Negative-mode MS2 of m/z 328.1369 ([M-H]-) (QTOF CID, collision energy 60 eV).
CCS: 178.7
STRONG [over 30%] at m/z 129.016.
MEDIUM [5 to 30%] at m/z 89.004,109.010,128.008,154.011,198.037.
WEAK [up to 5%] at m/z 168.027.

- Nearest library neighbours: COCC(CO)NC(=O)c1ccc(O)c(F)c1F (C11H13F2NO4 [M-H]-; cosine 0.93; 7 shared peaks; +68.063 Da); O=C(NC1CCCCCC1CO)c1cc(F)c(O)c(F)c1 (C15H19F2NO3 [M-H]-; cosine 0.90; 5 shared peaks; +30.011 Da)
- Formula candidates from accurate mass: C16H21F2NO4 (+0.9 ppm), C19H23NO2S (-2.4 ppm), C13H29Cl2N3S (-5.3 ppm), C14H20F5NO2 (+8.4 ppm); 44 CHNOPSFCl formulas within 10 ppm
- Proposed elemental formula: C16H21F2NO4
- Main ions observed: 154.011 C7H2F2NO-, 129.016 C6H3F2O-, 128.008 C6H2F2O-, 109.010 C6H2FO-, 89.004 C6HO-
- Report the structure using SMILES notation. O=C(NC(CO)C(O)C1CCCCC1)c1ccc(O)c(F)c1F
